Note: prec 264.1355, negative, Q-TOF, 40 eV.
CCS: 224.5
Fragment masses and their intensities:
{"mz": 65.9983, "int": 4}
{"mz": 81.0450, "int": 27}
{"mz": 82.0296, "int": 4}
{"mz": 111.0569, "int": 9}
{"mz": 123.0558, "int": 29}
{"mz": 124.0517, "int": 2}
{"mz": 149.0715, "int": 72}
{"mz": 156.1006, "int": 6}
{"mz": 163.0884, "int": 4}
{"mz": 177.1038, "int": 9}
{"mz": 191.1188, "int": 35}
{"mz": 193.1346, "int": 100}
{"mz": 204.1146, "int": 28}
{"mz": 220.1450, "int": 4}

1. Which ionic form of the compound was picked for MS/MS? [M-H]-
2. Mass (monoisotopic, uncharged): 265.1426
3. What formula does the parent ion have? C13H18N3O3-
4. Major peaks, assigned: 191.1188 C11H15N2O-; 149.0715 C8H9N2O-; 123.0558 C6H7N2O-
5. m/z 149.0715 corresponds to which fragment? C8H9N2O-
6. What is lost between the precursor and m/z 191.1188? C2H3NO2
7. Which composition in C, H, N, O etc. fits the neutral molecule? C13H19N3O3
8. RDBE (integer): 6
9. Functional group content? carboxylic acid; amide; piperidine; pyrazole
10. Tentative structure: C1C(CCC(=O)O)CCCN1C(=O)c1cnn(C)c1
